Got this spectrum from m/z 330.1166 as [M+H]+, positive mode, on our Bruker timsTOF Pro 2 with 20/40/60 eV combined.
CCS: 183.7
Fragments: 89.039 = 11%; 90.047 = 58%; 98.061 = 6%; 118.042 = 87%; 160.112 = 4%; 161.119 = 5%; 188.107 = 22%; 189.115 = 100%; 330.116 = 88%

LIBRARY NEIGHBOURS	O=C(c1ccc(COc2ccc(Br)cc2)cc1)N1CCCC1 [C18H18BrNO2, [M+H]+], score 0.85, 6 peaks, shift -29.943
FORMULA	C18H19NO3S
RDBE	10
SMILES	O=C(c1ccc(CS(=O)(=O)c2ccccc2)cc1)N1CCCC1
